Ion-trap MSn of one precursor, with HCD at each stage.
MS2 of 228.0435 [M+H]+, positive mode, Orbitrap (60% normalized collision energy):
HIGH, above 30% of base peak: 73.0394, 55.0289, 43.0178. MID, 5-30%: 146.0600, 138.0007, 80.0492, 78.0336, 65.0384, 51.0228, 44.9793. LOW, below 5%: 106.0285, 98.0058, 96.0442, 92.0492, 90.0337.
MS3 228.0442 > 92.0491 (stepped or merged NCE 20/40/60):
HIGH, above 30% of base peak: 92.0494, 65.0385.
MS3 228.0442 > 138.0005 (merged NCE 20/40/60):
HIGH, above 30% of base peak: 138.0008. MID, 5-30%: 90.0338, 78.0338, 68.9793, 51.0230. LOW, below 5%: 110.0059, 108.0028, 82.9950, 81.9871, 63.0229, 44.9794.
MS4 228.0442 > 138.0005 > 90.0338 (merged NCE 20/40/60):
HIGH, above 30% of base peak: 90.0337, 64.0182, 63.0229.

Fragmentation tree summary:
C8H10N3O3S+ -(C2H6N2O2)-> C6H4NOS+ -(OS)-> C6H4N+
Question: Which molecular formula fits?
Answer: C8H9N3O3S
Question: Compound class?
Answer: Benzenoids > Benzene and substituted derivatives > Nitrobenzenes
Question: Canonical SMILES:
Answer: NNC(=O)CSc1ccccc1[N+](=O)[O-]
